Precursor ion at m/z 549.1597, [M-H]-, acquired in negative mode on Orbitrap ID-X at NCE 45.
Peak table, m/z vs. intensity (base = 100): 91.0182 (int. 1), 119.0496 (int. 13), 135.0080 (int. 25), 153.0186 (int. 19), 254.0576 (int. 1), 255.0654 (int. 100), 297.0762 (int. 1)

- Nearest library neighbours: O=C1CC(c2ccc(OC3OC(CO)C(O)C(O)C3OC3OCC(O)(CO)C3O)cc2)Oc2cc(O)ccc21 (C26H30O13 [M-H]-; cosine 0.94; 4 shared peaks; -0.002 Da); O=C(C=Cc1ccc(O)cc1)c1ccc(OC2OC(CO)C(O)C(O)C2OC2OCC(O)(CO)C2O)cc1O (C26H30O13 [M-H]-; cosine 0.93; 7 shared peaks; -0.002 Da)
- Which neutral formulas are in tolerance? C22H30Cl2F2N6O4 (-0.7 ppm), C32H19FN8O (+0.7 ppm), C26H30O13 (-3.0 ppm); 311 CHNOPSFCl formulas within 5 ppm
- Provide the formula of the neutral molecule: C26H30O13
- From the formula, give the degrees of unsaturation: 12
- What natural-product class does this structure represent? Shikimates and Phenylpropanoids; Flavonoids; Chalcones
- Top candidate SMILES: O=C(C=Cc1ccc(OC2OC(CO)C(O)C(O)C2OC2OCC(O)(CO)C2O)cc1)c1ccc(O)cc1O
- Name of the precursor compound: Isoliquiritin apioside
- Note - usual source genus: Glycyrrhiza
